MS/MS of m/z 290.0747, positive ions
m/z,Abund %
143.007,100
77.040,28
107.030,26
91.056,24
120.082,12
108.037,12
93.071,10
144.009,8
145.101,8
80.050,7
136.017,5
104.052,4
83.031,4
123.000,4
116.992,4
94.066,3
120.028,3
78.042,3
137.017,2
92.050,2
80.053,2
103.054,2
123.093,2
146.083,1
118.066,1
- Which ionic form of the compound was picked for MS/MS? [M+H-H2O]+
- Mass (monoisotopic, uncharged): 307.0775
- What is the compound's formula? C16H15ClFNO2
- What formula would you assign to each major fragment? 143.007 C7H5ClF+; 123.000 C7H4Cl+; 107.030 C7H4F+
- In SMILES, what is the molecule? Cc1ccc(CO)cc1NC(=O)Cc1ccc(F)cc1Cl
- Substance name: 2-(2-chloro-4-fluorophenyl)-N-[5-(hydroxymethyl)-2-methylphenyl]acetamide
- Instrument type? Bruker timsTOF Pro 2
- CE: 60 eV
- CCS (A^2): 169.6
